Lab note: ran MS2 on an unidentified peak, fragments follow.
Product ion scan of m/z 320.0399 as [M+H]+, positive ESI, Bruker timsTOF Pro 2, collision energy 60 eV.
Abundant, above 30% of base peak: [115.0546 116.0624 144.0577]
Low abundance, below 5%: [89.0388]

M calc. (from [M+H]+): 320.0399 - 1.0073 = 319.0326 Da
Elemental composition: C14H14BrN3O, +1.9 ppm, RDBE 9.
Fragment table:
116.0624 C9H8+, loss of C5H7BrN3O
115.0546 C9H7+, loss of C5H8BrN3O
Observed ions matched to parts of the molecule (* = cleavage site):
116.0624 *c1ccc(C2CC2*)cc1
115.0546 *c1ccc(C2CC2*)cc1
Hence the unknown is Cn1cc(NC(=O)C2CC2c2ccc(Br)cc2)cn1, corresponding to C14H14BrN3O.
